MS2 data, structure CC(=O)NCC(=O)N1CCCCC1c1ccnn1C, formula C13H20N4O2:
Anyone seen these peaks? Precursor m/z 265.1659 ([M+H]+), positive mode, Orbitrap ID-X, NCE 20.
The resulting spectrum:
166.134[100]; 223.156[60]; 265.166[59]; 149.107[55]; 100.039[10]; 84.081[7]; 97.076[5]; 176.118[4]; 70.065[3]; 83.060[2]
